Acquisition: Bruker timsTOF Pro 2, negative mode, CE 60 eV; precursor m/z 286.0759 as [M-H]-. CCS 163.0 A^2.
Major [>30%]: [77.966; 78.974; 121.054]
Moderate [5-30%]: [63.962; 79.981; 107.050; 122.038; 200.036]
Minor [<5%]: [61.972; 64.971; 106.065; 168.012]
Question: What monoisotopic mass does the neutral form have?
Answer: 287.0827
Question: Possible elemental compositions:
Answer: C12H17NO5S (+1.5 ppm), C7H12F3N5O4 (-3.4 ppm), C13H18FNOS2 (+6.2 ppm), C10H11F6N3 (-8.8 ppm); 35 CHNOPSFCl formulas within 10 ppm
Question: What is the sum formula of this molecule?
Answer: C12H17NO5S
Question: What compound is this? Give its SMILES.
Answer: COc1ccc(C)cc1S(=O)(=O)NCCCC(=O)O
